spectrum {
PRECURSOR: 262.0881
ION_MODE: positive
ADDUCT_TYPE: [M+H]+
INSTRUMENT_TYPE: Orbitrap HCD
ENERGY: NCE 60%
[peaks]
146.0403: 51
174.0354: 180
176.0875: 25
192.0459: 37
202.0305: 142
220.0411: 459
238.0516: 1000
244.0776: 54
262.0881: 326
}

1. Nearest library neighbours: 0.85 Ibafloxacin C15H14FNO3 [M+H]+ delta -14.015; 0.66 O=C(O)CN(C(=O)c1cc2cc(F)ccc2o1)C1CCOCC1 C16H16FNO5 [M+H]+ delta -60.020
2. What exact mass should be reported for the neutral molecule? 261.0801
3. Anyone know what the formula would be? C14H12FNO3
4. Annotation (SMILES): CC1CCc2cc(F)cc3c(=O)c(C(=O)O)cn1c23
5. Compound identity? flumequine
